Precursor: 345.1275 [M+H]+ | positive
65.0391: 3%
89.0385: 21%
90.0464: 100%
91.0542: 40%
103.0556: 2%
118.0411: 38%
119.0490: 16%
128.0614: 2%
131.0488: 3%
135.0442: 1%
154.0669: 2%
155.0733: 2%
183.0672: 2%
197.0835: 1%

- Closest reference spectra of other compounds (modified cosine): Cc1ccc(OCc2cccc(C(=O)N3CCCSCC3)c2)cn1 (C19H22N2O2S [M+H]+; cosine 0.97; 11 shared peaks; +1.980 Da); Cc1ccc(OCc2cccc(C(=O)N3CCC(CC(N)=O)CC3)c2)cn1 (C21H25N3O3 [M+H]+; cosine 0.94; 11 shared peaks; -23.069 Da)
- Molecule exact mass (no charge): 344.1195
- Give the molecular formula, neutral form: C18H20N2O3S
- Main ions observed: 131.0488 C9H7O+; 119.0490 C8H7O+; 118.0411 C8H6O+; 91.0542 C7H7+; 90.0464 C7H6+; 89.0385 C7H5+
- Neutral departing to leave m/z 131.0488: C9H14N2O2S
- Substructure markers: 91.0542 = benzyl/tropylium
- In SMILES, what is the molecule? S1(=O)CCN(C(=O)c2cccc(COc3ccc(C)nc3)c2)CC1
- Which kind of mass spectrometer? Bruker timsTOF Pro 2
- Which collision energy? 60 eV
- CCS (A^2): 172.3
